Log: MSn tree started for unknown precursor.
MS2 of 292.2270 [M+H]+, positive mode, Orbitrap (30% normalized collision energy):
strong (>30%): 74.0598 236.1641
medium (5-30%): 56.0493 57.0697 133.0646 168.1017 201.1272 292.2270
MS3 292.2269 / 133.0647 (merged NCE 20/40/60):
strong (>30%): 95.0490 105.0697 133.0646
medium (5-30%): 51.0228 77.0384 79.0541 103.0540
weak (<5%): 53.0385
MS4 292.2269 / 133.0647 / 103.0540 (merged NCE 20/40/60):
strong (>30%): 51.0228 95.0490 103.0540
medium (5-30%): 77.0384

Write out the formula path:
C18H30NO2+, minus C9H21NO gives C9H9O+, minus CH2O gives C8H7+
1. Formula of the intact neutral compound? C18H29NO2
2. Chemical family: Benzenoids > Phenol ethers
3. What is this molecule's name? penbutolol
4. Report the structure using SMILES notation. c1cccc(OCC(O)CNC(C)(C)C)c1C1CCCC1
